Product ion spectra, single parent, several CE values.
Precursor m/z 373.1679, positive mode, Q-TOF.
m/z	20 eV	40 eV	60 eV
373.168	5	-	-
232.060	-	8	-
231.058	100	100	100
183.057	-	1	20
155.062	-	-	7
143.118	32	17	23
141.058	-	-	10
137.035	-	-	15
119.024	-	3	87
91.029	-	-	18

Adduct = [M+H]+
Formula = C19H21FN4O3
Smiles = O=C(Nc1ccc(Oc2cccc(F)c2)nc1)N1CCN2CCOCC2C1
